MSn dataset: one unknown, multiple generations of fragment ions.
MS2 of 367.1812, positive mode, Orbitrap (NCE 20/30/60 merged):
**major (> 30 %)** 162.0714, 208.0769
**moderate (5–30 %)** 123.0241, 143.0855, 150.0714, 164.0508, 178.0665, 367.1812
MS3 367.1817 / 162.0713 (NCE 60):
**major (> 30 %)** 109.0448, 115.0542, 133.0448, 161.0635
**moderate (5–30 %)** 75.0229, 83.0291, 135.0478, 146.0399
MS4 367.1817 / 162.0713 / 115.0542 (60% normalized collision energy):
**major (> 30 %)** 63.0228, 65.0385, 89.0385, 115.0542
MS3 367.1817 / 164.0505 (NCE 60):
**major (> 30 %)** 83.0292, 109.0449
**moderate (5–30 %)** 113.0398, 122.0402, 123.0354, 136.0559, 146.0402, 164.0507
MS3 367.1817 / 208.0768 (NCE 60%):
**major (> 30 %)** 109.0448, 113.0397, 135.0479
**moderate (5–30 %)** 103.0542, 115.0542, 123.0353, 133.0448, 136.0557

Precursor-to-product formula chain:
C22H24FN2O2+, minus C12H15NO2 gives C10H9FN+, minus CH2FN gives C9H7+
C22H24FN2O2+, minus C13H17NO gives C9H7FNO+
C22H24FN2O2+, minus C11H13N gives C11H11FNO2+
{"adduct": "[M+H-H2O]+", "formula": "C22H25FN2O3", "smiles": "c1cccc(C(O)C2(CNC(=O)c3cc(F)ccc3N3CCOCC3)CC2)c1"}
